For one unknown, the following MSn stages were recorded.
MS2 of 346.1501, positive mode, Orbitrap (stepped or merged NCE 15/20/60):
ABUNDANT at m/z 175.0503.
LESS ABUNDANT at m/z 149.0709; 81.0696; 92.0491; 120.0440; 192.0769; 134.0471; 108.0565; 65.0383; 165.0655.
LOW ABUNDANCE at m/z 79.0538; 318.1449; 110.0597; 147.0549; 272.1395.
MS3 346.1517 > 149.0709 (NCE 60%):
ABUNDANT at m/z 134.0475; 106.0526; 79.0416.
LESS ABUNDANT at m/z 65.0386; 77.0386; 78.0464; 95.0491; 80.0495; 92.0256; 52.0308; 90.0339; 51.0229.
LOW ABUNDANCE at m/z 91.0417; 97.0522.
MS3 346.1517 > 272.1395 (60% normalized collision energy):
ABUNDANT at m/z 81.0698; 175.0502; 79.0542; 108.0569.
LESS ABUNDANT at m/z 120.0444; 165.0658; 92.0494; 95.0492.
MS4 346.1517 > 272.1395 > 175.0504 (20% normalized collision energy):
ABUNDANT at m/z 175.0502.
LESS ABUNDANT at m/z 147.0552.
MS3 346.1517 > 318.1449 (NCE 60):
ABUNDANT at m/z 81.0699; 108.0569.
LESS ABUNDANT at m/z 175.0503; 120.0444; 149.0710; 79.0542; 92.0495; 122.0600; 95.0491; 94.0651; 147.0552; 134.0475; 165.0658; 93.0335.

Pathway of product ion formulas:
C16H20N5O4+ -(N2)-> C16H20N3O4+
adduct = [M+H]+
formula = C16H19N5O4
smiles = COc1ccc(C(=O)NC2CCC(C(=O)O)CC2)cc1-n1cnnn1
